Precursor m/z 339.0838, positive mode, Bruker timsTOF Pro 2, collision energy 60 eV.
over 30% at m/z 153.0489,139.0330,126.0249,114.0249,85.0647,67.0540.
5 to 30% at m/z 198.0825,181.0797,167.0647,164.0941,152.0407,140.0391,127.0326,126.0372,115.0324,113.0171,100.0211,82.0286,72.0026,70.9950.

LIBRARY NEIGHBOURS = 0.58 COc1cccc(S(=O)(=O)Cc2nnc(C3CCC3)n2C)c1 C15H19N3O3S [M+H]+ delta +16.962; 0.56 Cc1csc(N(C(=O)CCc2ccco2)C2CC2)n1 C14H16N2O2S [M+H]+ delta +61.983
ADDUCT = [M+H]+
NEUTRAL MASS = 338.0759
CANDIDATE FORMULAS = C15H18N2O3S2 (+1.9 ppm), C9H21Cl2FN4O2S (+5.6 ppm), C13H9F3N6O2 (+7.7 ppm), C11H20ClN4O2PS (+9.5 ppm); 108 CHNOPSFCl formulas within 10 ppm
FORMULA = C15H18N2O3S2
FRAGMENTS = 153.0489 C7H9N2S+, 139.0330 C6H7N2S+, 114.0249 C4H6N2S+, 85.0647 C5H9O+, 67.0540 C5H7+
SMILES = O=S(=O)(Cc1csc(NCC2CCCO2)n1)c1ccccc1
